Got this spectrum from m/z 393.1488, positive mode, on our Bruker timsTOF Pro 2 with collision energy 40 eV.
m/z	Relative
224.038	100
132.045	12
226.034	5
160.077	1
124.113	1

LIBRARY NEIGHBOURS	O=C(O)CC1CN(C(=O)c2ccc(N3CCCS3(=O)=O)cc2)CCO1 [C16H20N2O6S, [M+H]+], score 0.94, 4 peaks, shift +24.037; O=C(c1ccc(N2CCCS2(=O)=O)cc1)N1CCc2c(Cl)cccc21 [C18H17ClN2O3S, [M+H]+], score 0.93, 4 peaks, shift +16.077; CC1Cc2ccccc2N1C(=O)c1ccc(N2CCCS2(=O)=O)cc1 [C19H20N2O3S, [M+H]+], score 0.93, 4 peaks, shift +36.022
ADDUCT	[M+H]+
NEUTRAL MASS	392.1406
FORMULA	C19H24N2O5S
SMILES	O=C(O)C1CC2CCCCC2N1C(=O)c1ccc(N2CCCS2(=O)=O)cc1
NAME	1-[4-(1,1-dioxo-1lambda6,2-thiazolidin-2-yl)benzoyl]-octahydro-1H-indole-2-carboxylic acid
